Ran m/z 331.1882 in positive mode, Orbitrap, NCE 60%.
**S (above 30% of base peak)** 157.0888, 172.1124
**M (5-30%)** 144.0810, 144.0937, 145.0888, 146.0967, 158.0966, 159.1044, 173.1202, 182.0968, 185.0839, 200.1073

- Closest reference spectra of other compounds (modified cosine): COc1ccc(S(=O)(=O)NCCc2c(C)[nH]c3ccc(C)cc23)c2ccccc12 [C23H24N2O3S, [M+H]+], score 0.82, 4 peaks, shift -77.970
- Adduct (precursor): [M+H]+
- Possible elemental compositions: C16H22N6O2 (+1.5 ppm), C15H26F4O3 (-2.7 ppm), C13H26ClF3N4 (+3.4 ppm), C11H23ClN10 (+4.1 ppm); 15 CHNOPSFCl formulas within 5 ppm
- From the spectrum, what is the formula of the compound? C16H22N6O2
- Which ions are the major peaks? 200.1073 C13H14NO+; 185.0839 C12H11NO+; 182.0968 C13H12N+; 172.1124 C12H14N+; 158.0966 C11H12N+; 157.0888 C11H11N+; 146.0967 C10H12N+; 145.0888 C10H11N+
- Report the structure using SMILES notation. COC(=O)N1CCCC(Nc2nnn(C)n2)c2cc(C)cc(C)c21
